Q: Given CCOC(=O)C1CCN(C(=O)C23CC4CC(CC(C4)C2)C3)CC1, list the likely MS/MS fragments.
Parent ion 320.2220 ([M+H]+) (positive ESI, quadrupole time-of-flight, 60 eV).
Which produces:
67.054 5 C5H7+
77.039 13 C6H5+
78.034 10 C5H4N+
79.054 25 C6H7+
81.070 10 C6H9+
91.055 9 C7H7+
93.070 34 C7H9+
105.070 3 C8H9+
107.086 23 C8H11+
135.117 100 C10H15+
CCS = 180.5
